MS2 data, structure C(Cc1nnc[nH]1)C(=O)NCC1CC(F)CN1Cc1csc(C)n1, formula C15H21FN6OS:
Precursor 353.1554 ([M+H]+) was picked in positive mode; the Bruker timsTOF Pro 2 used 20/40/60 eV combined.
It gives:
# abundant
112.022 [C5H6NS+]; 353.156 [C15H22FN6OS+]
# less abundant
70.995; 96.056 [C4H6N3+]; 124.051 [C5H6N3O+]; 125.071 [C6H9N2O+]; 126.091 [C7H12NO+]; 196.145; 213.086 [C10H14FN2S+]; 235.066; 335.146 [C15H20FN6S+]
# low abundance
102.072 [C5H9FN+]; 162.078; 230.112 [C10H17FN3S+]; 286.142
Collision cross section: 180.0
